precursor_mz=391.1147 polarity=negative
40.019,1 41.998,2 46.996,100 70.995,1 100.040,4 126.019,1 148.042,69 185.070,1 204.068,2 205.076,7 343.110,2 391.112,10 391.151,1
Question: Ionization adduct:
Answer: [M-H]-
Question: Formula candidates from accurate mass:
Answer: C19H24N2O3S2 (-2.2 ppm), C19H27ClF2S2 (+2.3 ppm), C17H15F3N6O2 (+2.9 ppm); 81 CHNOPSFCl formulas within 5 ppm
Question: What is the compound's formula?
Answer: C19H24N2O3S2
Question: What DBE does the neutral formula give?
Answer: 9
Question: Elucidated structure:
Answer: CSCCC(NC(=O)Cc1csc(-c2ccc(C(C)C)cc2)n1)C(=O)O
Question: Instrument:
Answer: Orbitrap ID-X, MSn scans merged into one pseudo-MS2
Question: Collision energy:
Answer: merged NCE 20/30/40/60
